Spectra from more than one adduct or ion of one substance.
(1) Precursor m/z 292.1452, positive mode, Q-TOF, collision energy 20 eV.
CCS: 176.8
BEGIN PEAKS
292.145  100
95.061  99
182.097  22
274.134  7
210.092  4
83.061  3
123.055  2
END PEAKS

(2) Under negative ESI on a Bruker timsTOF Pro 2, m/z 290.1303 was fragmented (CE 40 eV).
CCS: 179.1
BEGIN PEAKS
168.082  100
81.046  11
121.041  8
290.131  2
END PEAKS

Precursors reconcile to 291.1379 from 292.1452 as [M+H]+, 291.1376 from 290.1303 as [M-H]-.
Q: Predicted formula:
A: C18H17N3O
Q: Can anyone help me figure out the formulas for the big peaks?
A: from the [M-H]- precursor, 168.082 C12H10N-; 121.041 C6H5N2O-; 81.046 C4H5N2-
Q: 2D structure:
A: Cc1cnn(CC(=O)Nc2ccc(-c3ccccc3)cc2)c1
